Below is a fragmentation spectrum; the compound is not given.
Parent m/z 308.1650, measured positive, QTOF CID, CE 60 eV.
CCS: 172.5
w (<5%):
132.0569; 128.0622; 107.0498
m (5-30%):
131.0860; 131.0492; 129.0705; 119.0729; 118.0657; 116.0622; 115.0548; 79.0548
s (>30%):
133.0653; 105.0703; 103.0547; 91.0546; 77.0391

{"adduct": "[M+H]+", "formula": "C20H21NO2", "smiles": "O=C(NCC1(c2ccccc2)CC1)C1CCc2cccc(O)c21"}
